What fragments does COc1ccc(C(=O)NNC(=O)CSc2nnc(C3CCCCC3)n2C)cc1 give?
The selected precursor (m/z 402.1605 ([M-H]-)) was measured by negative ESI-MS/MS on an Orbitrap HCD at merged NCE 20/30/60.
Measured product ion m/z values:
Major (above 30% of base peak): m/z 196.0907
Moderate (5-30%): m/z 57.9753 / 149.0600 / 164.1190 / 402.1595
Minor (below 5%): m/z 134.0370 / 150.0434 / 165.0663 / 181.0680 / 236.0851
